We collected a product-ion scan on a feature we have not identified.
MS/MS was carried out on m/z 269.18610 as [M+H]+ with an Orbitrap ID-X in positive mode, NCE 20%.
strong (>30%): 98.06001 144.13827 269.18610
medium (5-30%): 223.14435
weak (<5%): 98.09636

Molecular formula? C14H24N2O3
Structure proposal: CCOCC1CCCN(C(=O)C2CCCC(=O)N2)C1
